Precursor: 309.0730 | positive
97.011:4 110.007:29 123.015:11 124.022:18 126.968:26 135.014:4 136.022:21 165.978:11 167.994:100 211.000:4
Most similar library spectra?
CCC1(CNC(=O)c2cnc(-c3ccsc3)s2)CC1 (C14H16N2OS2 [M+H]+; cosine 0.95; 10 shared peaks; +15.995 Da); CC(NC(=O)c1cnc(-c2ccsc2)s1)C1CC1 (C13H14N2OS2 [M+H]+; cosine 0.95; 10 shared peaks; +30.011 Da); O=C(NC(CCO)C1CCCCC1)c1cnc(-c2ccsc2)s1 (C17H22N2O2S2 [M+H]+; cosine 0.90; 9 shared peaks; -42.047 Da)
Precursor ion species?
[M+H]+
What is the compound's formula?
C14H16N2O2S2
Annotated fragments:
211.000 C8H7N2OS2+; 167.994 C7H6NS2+; 165.978 C7H4NS2+
Inferred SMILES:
COCC(NC(=O)c1cnc(-c2ccsc2)s1)C1CC1
Instrument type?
Bruker timsTOF Pro 2
Which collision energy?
60 eV
CCS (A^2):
177.3
